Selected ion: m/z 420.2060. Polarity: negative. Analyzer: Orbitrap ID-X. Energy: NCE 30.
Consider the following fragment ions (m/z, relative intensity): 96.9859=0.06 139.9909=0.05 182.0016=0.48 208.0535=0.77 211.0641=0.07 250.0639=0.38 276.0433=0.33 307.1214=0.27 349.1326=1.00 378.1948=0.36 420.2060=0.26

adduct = [M-H]-
formula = C20H31N5O3S
precursor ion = C20H30N5O3S-
fragments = 349.1326 C16H21N4O3S-
neutral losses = C4H9N (pyrrolidine) to 349.1326
smiles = CCCCNC(=O)C1CCN(c2nc(NC(C)=O)c(C(=O)N3CCCC3)s2)CC1
name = N-BUTYL-1-[4-ACETAMIDO-5-(PYRROLIDINE-1-CARBONYL)-1,3-THIAZOL-2-YL]PIPERIDINE-4-CARBOXAMIDE
